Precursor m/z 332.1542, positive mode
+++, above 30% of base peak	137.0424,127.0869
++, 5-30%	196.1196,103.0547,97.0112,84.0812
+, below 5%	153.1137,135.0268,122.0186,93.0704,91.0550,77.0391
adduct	[M+H]+
formula	C16H21N5OS
groups	urea; pyrrolidine; thiophene
smiles	C1(NC(=O)N2CCCC2Cn2ccnn2)CCCc2sccc21
name	(2S)-N-(4,5,6,7-tetrahydro-1-benzothiophen-4-yl)-2-[(1H-1,2,3-triazol-1-yl)methyl]pyrrolidine-1-carboxamide
instrument	Bruker timsTOF Pro 2
collision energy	stepped 20/40/60 eV
ccs	260.0
